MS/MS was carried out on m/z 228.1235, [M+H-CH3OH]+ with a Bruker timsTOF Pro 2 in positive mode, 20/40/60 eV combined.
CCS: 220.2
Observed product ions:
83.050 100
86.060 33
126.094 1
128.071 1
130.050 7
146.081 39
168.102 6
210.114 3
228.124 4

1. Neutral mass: 259.1420
2. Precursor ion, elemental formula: C11H18NO4+
3. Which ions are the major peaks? 168.102 C9H14NO2+, 146.081 C6H12NO3+, 130.050 C5H8NO3+, 86.060 C4H8NO+, 83.050 C5H7O+
4. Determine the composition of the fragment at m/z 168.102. C9H14NO2+
5. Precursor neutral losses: C2H4O2 (acetic acid) to 168.102
6. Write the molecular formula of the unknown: C12H21NO5
7. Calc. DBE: 3
8. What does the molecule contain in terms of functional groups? carboxylic acid, amide, methoxy, morpholine
9. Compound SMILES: COC(C)(C)CC(=O)N1CCOCC1CC(=O)O
